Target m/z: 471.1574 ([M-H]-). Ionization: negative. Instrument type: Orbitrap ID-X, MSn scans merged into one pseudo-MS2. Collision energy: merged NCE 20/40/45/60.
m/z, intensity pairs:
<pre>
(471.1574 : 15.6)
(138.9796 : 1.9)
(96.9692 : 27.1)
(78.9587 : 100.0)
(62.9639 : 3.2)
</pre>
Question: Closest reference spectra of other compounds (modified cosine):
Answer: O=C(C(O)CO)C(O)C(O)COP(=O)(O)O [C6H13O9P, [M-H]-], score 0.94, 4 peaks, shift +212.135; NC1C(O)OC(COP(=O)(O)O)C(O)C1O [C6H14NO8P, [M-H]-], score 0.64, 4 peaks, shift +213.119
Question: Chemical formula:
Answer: C22H30FO8P
Question: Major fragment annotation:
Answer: 96.9692 H2O4P-; 78.9587 O3P-; 62.9639 O2P-
Question: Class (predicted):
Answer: Lipids and lipid-like molecules > Steroids and steroid derivatives > Pregnane steroids
Question: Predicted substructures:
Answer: ketone, alcohol, phosphate, steroid-type tetracycle
Question: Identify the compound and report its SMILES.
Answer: CC1CC2C3CCC4=CC(=O)C=CC4(C)C3(F)C(O)CC2(C)C1(O)C(=O)COP(=O)(O)O
